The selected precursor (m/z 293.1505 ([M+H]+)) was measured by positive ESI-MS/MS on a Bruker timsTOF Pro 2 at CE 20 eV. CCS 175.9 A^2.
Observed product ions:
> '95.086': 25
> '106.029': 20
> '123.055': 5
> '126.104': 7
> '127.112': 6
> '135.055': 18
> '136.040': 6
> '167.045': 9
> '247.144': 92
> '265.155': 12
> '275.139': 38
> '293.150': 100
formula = C15H20N2O4
smiles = COCC1(NC(=O)c2ccnc(C(=O)O)c2)CCCCC1
